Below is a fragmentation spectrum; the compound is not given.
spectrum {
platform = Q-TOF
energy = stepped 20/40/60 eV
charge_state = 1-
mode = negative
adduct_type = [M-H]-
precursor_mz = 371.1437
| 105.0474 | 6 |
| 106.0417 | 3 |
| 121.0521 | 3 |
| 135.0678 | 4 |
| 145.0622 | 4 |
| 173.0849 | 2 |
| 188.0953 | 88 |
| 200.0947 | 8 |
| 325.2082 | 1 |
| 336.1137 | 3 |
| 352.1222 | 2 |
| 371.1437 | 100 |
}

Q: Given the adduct [M-H]-, what is the neutral mass? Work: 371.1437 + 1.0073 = 372.1510 Da.
Tolerance 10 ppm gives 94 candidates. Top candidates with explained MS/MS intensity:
C18H18F2N6O -0.1 ppm, 99%
C10H22F2N8O3S +1.6 ppm, 99%
C17H25FN2O4S -2.5 ppm, 99%
C15H19F3N6O2 -3.2 ppm, 99%
C17H22F2N2O5 +3.5 ppm, 99%
Tie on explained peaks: C18H18F2N6O vs C15H19F3N6O2. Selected C18H18F2N6O at -0.1 ppm, RDBE 12.
Diagnostic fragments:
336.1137 C17H13FN6O-, loss of CH4F
200.0947 C10H10N5-, loss of C8H7F2NO
135.0678 C6H7N4-, loss of C12H10F2N2O
Pretty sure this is CCc1nnc(C2CN(C(=O)c3cc(C)c(F)cc3F)Cc3c[nH]nc32)[nH]1 - formula checks out as C18H18F2N6O.
No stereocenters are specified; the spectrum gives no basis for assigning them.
